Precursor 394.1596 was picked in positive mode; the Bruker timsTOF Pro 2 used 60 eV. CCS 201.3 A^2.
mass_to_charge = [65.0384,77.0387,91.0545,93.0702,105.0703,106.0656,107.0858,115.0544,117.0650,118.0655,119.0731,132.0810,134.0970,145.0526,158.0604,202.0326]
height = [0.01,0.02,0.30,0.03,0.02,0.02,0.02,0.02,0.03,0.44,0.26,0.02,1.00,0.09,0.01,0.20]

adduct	[M+H]+
neutral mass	393.1511
formula	C22H23N3O2S
groups	amide; aniline nitrogen; benzene ring; thiazole
smiles	CN(Cc1ccccc1N(C)C)C(=O)c1cnc(-c2ccc3c(c2)CCO3)s1
